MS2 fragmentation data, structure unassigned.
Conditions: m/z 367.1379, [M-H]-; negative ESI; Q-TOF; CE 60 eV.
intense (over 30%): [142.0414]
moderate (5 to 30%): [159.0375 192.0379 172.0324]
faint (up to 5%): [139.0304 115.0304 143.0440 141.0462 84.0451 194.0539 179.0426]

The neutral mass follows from [M-H]- as 367.1379 + 1.0073 = 368.1452 Da.
Elemental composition C20H18F2N4O (+0.8 ppm, RDBE 13), picked from 92 formulas within 10 ppm.
Subformula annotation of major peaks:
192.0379 C9H4F2N3-, loss of C11H13NO
142.0414 C8H4N3-, loss of C12H13F2NO
139.0304 C9H3N2-, loss of C11H14F2N2O
Fragment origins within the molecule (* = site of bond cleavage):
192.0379 *Nc1nc(C(F)F)nc2ccccc12
142.0414 *Nc1nc(*)nc2ccccc12
The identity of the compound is O=C1CCCN1c1cccc(CNc2nc(C(F)F)nc3ccccc23)c1, formula C20H18F2N4O.
